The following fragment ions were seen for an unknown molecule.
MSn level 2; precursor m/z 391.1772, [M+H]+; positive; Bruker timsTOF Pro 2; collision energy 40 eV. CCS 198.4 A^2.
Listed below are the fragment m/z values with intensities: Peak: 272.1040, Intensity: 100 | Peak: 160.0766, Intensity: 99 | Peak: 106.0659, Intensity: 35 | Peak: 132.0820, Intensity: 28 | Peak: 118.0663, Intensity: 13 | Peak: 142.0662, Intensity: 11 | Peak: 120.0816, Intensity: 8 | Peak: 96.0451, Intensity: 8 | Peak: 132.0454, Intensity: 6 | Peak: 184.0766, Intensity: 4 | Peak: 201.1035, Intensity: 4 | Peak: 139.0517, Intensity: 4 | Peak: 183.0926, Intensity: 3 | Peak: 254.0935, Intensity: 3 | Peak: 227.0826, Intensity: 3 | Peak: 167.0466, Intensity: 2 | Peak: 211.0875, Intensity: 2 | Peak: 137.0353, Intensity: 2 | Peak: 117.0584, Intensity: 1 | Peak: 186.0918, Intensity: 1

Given [M+H]+, one obtains M = 391.1772 - 1.0073 = 390.1699 Da.
Considering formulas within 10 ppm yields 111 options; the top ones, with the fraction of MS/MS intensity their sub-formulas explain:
C19H23FN4O4 -1.1 ppm, 100%
C22H22N4O3 +1.9 ppm, 100%
C12H20F2N10O3 +2.9 ppm, 100%
Coverage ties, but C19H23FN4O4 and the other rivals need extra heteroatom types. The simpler C22H22N4O3 is right (+1.9 ppm; RDBE 14).
The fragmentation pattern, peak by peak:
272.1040 C14H14N3O3+, loss of C8H9N
160.0766 C10H10NO+, loss of C12H13N3O2
132.0820 C9H10N+, loss of C13H13N3O3
118.0663 C8H8N+, loss of C14H15N3O3
106.0659 C7H8N+, loss of C15H15N3O3
ID: O=C1NC(=O)C2(CC(C(=O)Nc3ccccc3CN3CCc4ccccc43)C2)N1  FORMULA: C22H22N4O3
